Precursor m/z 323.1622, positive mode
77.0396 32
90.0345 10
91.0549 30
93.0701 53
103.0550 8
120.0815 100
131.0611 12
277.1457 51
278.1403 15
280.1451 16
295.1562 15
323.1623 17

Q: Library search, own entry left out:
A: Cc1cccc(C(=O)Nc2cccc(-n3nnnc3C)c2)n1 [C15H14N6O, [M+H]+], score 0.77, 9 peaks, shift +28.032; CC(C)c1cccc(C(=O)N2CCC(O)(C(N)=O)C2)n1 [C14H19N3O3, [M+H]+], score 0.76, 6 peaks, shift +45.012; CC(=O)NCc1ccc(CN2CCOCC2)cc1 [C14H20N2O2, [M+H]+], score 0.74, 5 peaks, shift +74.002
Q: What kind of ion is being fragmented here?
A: [M+H]+
Q: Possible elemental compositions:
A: C14H19FN6O2 (-1.3 ppm), C17H18N6O (+2.2 ppm), C17H26N2S2 (+3.7 ppm), C13H26N2O5S (-4.1 ppm), C11H20F2N6O3 (-4.9 ppm); 39 CHNOPSFCl formulas within 10 ppm
Q: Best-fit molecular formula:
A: C17H18N6O
Q: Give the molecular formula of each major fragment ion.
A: 131.0611 C8H7N2+, 120.0815 C8H10N+, 103.0550 C8H7+, 91.0549 C7H7+, 90.0345 C6H4N+, 77.0396 C6H5+
Q: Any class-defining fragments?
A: 77.0396 = phenyl
Q: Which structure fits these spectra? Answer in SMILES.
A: Cc1nnnn1-c1cccc(NC(=O)c2cccc(C(C)C)n2)c1
Q: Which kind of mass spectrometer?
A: Bruker timsTOF Pro 2
Q: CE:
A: 20/40/60 eV combined
Q: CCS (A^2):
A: 187.9
